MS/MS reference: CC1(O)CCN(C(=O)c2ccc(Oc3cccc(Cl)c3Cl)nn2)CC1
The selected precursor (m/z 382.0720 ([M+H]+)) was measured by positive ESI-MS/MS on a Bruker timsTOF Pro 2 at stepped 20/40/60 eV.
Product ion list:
m/z	Height [%]	label
132.9611	45	C5H3Cl2+
160.9561	35	C6H3Cl2O+
182.9770	36
266.9727	75	C11H5Cl2N2O2+
283.9992	72	C11H8Cl2N3O2+
295.9995	100	C12H8Cl2N3O2+
364.0618	80	C17H16Cl2N3O2+
